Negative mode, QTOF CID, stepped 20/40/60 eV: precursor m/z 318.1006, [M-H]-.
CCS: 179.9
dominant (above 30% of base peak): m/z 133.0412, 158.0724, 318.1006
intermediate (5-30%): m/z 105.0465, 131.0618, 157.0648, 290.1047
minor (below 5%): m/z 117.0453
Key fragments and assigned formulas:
290.1047 C16H12N5O-; 158.0724 C9H8N3-; 133.0412 C7H5N2O-; 117.0453 C7H5N2-; 105.0465 C6H5N2-
Which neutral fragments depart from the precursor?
CO (carbon monoxide) to 290.1047
Which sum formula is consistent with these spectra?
C17H13N5O2
Please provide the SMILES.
O=C(Nc1ccc(-n2ccnc2)cc1)c1cn[nH]c1-c1ccco1
